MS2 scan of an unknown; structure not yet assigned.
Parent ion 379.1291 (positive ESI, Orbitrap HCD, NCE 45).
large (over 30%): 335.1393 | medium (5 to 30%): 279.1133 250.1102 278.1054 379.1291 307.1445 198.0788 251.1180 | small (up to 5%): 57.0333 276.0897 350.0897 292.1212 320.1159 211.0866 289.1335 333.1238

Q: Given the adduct [M+H]+, what is the neutral mass? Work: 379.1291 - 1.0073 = 378.1218 Da.
Of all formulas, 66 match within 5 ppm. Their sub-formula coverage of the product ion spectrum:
C21H18N2O5 +0.7 ppm, 100%
C14H18N8O3S -1.1 ppm, 97%
C11H16F2N8O5 +1.7 ppm, 100%
Fragment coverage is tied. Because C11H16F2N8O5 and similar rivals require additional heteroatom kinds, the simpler C21H18N2O5 is chosen (+0.7 ppm; RDBE 14).
Subformula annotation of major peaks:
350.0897 C19H14N2O5+, loss of C2H5
335.1393 C20H19N2O3+, loss of carbon dioxide (CO2)
307.1445 C19H19N2O2+, loss of C2O3
279.1133 C17H15N2O2+, loss of C4H4O3
278.1054 C17H14N2O2+, loss of C4H5O3
276.0897 C17H12N2O2+, loss of C4H7O3
251.1180 C16H15N2O+, loss of C5H4O4
250.1102 C16H14N2O+, loss of C5H5O4
57.0333 C3H5O+, loss of C18H14N2O4
Matched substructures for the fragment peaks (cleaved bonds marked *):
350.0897 *C1(O)C(=O)OCc2c1cc1n(c2=O)Cc2cc3cc(OC)ccc3nc2-1
335.1393 *Cc1c(C(*)(O)CC)cc2n(c1=O)Cc1cc3cc(OC)ccc3nc1-2
279.1133 *Cc1c(*)cc2n(c1=O)Cc1cc3cc(OC)ccc3nc1-2
278.1054 *Cc1c(*)cc2n(c1=O)Cc1cc3cc(OC)ccc3nc1-2
On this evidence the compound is 10-Methoxycamptothecin (C21H18N2O5), SMILES CCC1(O)C(=O)OCc2c1cc1n(c2=O)Cc2cc3cc(OC)ccc3nc2-1.
NP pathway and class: Alkaloids / Tryptophan alkaloids
